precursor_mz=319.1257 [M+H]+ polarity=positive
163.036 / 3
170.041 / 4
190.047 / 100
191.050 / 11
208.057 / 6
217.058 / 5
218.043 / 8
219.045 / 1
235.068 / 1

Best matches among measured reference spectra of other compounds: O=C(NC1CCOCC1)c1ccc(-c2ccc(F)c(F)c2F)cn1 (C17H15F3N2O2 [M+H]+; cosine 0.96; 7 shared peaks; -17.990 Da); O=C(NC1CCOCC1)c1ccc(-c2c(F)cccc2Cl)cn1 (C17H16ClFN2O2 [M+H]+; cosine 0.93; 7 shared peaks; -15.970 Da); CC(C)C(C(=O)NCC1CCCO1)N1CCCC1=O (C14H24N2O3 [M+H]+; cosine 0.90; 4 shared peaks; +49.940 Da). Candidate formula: C17H16F2N2O2. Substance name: 5-(2,5-difluorophenyl)-N-(oxan-4-yl)pyridine-2-carboxamide. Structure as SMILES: O=C(NC1CCOCC1)c1ccc(-c2cc(F)ccc2F)cn1. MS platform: Bruker timsTOF Pro 2. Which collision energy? 40 eV. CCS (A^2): 179.5.
